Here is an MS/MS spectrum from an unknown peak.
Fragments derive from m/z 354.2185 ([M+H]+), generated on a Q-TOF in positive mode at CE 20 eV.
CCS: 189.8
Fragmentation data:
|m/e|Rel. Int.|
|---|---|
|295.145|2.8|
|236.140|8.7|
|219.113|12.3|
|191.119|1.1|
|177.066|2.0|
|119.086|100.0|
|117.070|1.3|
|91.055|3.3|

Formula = C21H27N3O2
Smiles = c1(CNC(=O)NCc2cccc(C(=O)NCCC)c2)ccc(CC)cc1
Name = 3-[({[(4-ethylphenyl)methyl]carbamoyl}amino)methyl]-N-propylbenzamide
